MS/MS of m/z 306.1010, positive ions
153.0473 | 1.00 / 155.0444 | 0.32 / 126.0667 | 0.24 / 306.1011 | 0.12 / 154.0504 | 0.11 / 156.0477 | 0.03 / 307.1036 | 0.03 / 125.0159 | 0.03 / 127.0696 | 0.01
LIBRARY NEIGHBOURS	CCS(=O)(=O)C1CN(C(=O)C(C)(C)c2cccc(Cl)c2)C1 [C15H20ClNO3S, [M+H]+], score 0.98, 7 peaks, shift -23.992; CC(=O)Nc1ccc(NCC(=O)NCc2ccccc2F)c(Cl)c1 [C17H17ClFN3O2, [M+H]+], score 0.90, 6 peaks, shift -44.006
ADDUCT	[M+H]+
NEUTRAL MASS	305.0931
CANDIDATE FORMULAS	C15H16ClN3O2 (+2.0 ppm), C13H12F5N3 (-4.6 ppm), C9H18ClF2N3O4 (-5.5 ppm), C9H21Cl2N3O4 (+9.2 ppm); 50 CHNOPSFCl formulas within 10 ppm
FORMULA	C15H16ClN3O2
GROUPS	amide, benzene ring, aryl chloride
SMILES	Cn1ccnc(NC(=O)C(C)(C)c2cccc(Cl)c2)c1=O
INSTRUMENT	Bruker timsTOF Pro 2
COLLISION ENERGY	20 eV
CCS	171.6
